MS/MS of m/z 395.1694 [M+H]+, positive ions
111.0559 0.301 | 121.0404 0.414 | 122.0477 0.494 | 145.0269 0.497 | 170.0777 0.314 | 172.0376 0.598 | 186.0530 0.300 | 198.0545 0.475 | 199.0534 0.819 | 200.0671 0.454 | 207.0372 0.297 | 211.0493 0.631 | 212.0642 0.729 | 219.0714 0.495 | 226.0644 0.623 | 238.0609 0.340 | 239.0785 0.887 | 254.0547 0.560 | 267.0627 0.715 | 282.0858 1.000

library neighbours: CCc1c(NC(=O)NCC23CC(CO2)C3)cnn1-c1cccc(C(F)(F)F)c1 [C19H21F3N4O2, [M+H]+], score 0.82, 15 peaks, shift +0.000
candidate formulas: C19H21F3N4O2 (+1.2 ppm), C15H28FN4O3PS (+4.4 ppm), C21H22N4O4 (-5.0 ppm), C13H24ClFN8O3 (-5.8 ppm), C19H26F4O2S (+8.0 ppm); 118 CHNOPSFCl formulas within 10 ppm
formula: C19H21F3N4O2
fragments: 282.0858 C13H11F3N3O+; 254.0547 C11H7F3N3O+; 239.0785 C12H10F3N2+; 219.0714 C12H9F2N2+; 145.0269 C7H4F3+; 122.0477 C6H6N2O+
smiles: CCc1c(NC(=O)N2CC3(CCOC3)C2)cnn1-c1cccc(C(F)(F)F)c1
instrument: Bruker timsTOF Pro 2
collision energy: 60 eV
ccs: 201.1
